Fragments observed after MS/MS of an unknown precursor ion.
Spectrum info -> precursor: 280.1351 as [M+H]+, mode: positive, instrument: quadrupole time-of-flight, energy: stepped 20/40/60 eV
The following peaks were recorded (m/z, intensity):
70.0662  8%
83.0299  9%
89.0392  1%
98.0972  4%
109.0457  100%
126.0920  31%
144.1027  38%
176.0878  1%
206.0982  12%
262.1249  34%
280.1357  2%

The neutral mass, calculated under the [M+H]+ assumption, is 280.1351 - 1.0073 = 279.1278 Da.
Elemental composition C15H18FNO3 (+2.7 ppm, RDBE 7), picked from 18 formulas within 10 ppm.
Interpreting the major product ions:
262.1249 C15H17FNO2+, loss of water (H2O)
206.0982 C12H13FNO+, loss of C3H6O2 (methyl acetate or propionic acid)
144.1027 C7H14NO2+, loss of C8H5FO
126.0920 C7H12NO+, loss of C8H7FO2
109.0457 C7H6F+, loss of C8H13NO3; fluorobenzyl
98.0972 C6H12N+, loss of C9H7FO3
70.0662 C4H8N+, loss of C11H11FO3
For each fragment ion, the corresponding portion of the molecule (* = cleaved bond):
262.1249 *C(=O)C(C)CN(C(=O)Cc1ccccc1F)C1CC1
206.0982 *CN(C(=O)Cc1ccccc1F)C1CC1
144.1027 *N(CC(C)C(=O)O)C1CC1
109.0457 *Cc1ccccc1F
Spectrum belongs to 3-[N-cyclopropyl-2-(2-fluorophenyl)acetamido]-2-methylpropanoic acid (C15H18FNO3); structure given as c1cccc(CC(=O)N(CC(C)C(=O)O)C2CC2)c1F.
